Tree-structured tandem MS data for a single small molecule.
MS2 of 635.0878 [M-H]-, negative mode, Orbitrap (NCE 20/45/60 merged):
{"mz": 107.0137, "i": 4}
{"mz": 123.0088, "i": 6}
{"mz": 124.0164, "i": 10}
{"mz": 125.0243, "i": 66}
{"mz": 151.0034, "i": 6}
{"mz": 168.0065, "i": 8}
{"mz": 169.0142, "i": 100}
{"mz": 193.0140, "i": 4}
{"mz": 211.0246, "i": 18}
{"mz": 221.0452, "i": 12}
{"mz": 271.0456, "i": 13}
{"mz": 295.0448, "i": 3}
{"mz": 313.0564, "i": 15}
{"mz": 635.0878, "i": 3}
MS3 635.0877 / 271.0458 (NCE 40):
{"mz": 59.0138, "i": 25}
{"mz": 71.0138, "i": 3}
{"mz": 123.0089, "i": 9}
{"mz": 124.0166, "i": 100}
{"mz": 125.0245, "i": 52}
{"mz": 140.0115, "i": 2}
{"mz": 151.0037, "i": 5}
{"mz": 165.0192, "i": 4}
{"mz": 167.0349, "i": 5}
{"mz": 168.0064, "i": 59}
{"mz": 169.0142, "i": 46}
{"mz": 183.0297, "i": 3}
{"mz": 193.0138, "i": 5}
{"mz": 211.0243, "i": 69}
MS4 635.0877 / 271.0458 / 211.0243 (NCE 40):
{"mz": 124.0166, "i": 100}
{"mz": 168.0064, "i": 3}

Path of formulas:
C27H23O18-, minus C16H12O10 gives C11H11O8-, minus C2H4O2 gives C9H7O6-
FORMULA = C27H24O18
CLASS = Tannins
SMILES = Oc1cc(C(=O)OCC2OC(OC(=O)c3cc(O)c(O)c(O)c3)C(O)C(OC(=O)c3cc(O)c(O)c(O)c3)C2O)cc(O)c1O
NAME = 1,3,6-Tris-o-(3,4,5-trihydroxybenzoyl)hexopyranose
REPORTED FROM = Euphorbia lunulata, Euphorbia fischeriana and 1 more
